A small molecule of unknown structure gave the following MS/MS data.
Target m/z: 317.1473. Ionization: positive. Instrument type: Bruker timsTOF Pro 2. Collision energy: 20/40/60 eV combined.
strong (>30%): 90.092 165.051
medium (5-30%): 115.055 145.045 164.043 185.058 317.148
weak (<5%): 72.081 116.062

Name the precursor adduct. [M+H]+
Elemental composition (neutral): C15H19F3N2O2
Candidate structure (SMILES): CCC(CO)NC(=O)NC1(C(F)(F)F)CCc2ccccc21
